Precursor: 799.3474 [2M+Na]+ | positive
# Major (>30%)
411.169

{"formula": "C24H24N2O3", "instrument": "Bruker timsTOF Pro 2", "collision_energy": "stepped 20/40/60 eV", "ccs": "281.6"}
